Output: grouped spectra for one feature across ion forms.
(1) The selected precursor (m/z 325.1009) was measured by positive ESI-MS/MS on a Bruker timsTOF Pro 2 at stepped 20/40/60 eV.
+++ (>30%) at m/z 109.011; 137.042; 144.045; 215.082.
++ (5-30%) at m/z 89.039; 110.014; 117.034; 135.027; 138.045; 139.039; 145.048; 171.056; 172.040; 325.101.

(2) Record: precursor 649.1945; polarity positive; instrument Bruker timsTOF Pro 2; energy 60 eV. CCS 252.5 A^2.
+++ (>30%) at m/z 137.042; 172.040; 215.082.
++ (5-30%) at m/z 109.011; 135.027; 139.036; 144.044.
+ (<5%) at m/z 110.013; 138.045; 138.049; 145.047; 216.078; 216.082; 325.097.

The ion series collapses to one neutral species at 324.0936 from 325.1009 as [M+H]+; 324.0936 from 649.1945 as [2M+H]+.
Question: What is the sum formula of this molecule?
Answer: C18H16N2O2S
Question: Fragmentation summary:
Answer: from the [2M+H]+ precursor, 215.082 C12H11N2O2+; 172.040 C10H6NO2+; 144.044 C9H6NO+; 137.042 C8H9S+; 135.027 C8H7S+
Question: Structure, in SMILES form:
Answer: O=C(NCCSc1ccccc1)c1cc2ccccc2c(=O)[nH]1
